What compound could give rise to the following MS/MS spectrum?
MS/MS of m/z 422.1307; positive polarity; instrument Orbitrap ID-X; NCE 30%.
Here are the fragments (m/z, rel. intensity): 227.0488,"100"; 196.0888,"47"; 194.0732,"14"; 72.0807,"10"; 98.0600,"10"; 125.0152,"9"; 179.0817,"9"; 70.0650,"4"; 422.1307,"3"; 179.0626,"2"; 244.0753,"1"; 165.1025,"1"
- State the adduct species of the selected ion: [M+H]+
- Empirical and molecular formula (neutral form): C20H24ClN3O3S
- Tentative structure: c1ccc(CC2CCCN2S(=O)(=O)c2c[nH]c(C(=O)N3CCCC3)c2)c(Cl)c1
